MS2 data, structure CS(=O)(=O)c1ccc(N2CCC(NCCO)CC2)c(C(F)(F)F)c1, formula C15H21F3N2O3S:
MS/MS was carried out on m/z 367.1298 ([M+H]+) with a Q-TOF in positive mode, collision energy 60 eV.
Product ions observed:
strong (>30%): 172.038 173.045 227.092 250.015
medium (5-30%): 126.029 144.019 154.047 170.041 171.030 179.054 199.060 205.014 207.085 223.004 232.025 252.030
